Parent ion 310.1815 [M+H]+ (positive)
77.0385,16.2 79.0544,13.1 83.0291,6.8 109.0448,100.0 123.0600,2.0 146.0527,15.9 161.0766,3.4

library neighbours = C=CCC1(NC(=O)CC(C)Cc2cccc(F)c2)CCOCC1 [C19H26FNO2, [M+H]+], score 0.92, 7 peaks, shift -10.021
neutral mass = 309.1740
candidate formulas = C17H24FNO3 (+0.7 ppm), C15H26F3NS (+1.4 ppm), C10H24FN7OS (-1.6 ppm), C20H23NO2 (+4.3 ppm), C17H27NO2S (-6.6 ppm); 19 CHNOPSFCl formulas within 10 ppm
formula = C17H24FNO3
fragments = 146.0527 C10H7F+, 109.0448 C7H6F+, 77.0385 C6H5+
smiles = Fc1cccc(CC(C)CC(=O)NC2CC(CO)(CO)C2)c1
name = N-[3,3-bis(hydroxymethyl)cyclobutyl]-4-(3-fluorophenyl)-3-methylbutanamide
instrument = Bruker timsTOF Pro 2
collision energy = 60 eV
ccs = 170.7
